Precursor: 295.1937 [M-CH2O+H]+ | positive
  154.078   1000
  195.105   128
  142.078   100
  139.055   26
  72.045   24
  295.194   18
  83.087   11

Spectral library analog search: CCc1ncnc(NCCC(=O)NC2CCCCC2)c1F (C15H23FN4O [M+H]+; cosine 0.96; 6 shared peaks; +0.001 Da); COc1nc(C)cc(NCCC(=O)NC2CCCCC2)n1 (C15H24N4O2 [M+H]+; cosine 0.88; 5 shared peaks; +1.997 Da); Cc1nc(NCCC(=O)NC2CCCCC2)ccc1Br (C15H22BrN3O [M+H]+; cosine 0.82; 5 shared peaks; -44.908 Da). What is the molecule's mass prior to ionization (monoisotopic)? 324.1962. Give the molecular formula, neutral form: C16H25FN4O2. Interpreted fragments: 195.105 C9H12FN4+, 154.078 C7H9FN3+. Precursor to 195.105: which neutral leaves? C6H12O. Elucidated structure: CCn1cc(CCN2CC(F)CC2C(=O)N2CCOCC2)cn1. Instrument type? Bruker timsTOF Pro 2. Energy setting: 40 eV. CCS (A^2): 179.5.
